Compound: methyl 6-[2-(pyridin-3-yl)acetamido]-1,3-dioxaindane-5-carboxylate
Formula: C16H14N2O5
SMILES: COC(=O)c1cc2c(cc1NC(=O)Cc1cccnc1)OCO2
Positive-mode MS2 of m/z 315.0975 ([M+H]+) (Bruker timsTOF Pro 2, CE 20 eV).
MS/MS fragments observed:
{"mz_array": [92.0503,120.0453,164.0351,196.0616,283.0720,315.0980],
 "intensity_array": [0.04,0.17,0.22,0.05,1.00,0.58],
 "annotation": ["C6H6N+","C7H6NO+","C8H6NO3+","C9H10NO4+","C15H11N2O4+","C16H15N2O5+"]}
